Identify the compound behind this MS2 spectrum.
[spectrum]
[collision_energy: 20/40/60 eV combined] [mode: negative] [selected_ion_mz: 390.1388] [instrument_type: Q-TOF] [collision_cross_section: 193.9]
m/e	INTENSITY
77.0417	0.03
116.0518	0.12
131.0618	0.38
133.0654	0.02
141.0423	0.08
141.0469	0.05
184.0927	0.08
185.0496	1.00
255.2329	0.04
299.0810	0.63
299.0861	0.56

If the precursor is [M-H]-, then M = 390.1388 + 1.0073 = 391.1461 Da.
Elemental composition C21H21N5OS (-1.5 ppm, RDBE 14), picked from 107 formulas within 10 ppm.
Explained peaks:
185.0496 C6H9N4OS-, loss of C15H11N
141.0469 C9H5N2-, loss of C12H15N3OS
116.0518 C8H6N-, loss of C13H14N4OS
Fragment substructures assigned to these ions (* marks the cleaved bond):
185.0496 *Sc1nnc(N2CCOCC2)n1*
116.0518 *Cc1ccc(C#N)cc1
Note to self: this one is N#Cc1ccc(CSc2nnc(N3CCOCC3)n2Cc2ccccc2)cc1, C21H21N5OS.
